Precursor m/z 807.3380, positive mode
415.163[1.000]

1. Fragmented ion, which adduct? [2M+Na]+
2. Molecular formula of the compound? C23H24N2O4
3. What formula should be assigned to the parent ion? C46H48N4NaO8+
4. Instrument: Bruker timsTOF Pro 2
5. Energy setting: 40 eV
6. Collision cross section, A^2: 269.3
